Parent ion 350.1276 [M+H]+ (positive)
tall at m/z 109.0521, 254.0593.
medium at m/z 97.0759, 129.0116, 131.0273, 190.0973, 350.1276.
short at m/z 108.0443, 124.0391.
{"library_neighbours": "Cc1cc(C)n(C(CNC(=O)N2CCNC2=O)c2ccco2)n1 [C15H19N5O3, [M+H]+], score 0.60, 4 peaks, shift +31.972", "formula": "C15H19N5O3S", "smiles": "Cc1cc(C)n(C(CNS(=O)(=O)c2cn(C)cn2)c2ccco2)n1", "instrument": "Orbitrap ID-X", "collision_energy": "15% (normalized)"}
